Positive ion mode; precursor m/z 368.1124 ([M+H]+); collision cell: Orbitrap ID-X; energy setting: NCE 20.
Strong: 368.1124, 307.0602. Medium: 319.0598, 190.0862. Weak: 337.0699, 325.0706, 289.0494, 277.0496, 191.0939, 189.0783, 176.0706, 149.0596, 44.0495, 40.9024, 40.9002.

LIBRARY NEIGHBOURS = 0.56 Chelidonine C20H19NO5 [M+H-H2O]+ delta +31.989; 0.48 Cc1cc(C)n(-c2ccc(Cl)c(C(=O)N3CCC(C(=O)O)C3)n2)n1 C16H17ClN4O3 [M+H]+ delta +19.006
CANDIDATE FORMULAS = C20H17NO6 (-1.3 ppm), C13H17N7O4S (-3.1 ppm), C12H25Cl2F2N3OS (-3.3 ppm), C13H23ClN3O5P (-3.4 ppm); 53 CHNOPSFCl formulas within 5 ppm
FORMULA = C20H17NO6
CLASS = Phthalide isoquinolines
GROUPS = lactone, tertiary amine, benzene ring
SMILES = CN1CCc2cc3c(cc2C1C1OC(=O)c2c1ccc1c2OCO1)OCO3
NAME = bicuculline
MAIN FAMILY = Papaveraceae
